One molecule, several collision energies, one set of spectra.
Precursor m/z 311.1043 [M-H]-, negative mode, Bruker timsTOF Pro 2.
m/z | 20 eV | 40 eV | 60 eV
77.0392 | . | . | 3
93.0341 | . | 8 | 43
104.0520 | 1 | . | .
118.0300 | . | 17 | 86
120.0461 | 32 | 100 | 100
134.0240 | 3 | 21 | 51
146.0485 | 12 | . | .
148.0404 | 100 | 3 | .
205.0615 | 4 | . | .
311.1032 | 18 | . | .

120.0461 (C7H6NO-) becomes the base peak at high energy, while 148.0404 (C8H6NO2-) holds that role at low energy.
FORMULA	C17H16N2O4
SMILES	c1(OC)ccccc1CNC(=O)Cn1c(=O)oc2ccccc21
